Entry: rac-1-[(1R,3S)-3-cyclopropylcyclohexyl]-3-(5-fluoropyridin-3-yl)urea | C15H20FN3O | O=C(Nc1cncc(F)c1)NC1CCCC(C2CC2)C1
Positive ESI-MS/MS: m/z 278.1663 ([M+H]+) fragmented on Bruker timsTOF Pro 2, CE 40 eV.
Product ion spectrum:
81.0706 22 C6H9+
86.0409 44
96.0252 99 C5H3FN+
113.0519 999 C5H6FN2+
139.0312 713 C6H4FN2O+
Collision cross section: 176.7
